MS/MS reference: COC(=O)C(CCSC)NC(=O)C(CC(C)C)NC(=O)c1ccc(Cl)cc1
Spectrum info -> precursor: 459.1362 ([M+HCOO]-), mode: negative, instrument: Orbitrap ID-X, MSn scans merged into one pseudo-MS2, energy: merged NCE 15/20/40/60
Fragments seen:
over 30%	154.005 / 413.129 [C19H26ClN2O4S-]
5 to 30%	41.998 [CNO-] / 46.995 [CH3S-] / 178.086 / 337.113 / 381.103 [C18H22ClN2O3S-]
up to 5%	158.028 [C6H8NO2S-] / 205.017 [C10H6ClN2O-] / 222.068 / 226.089 / 289.109
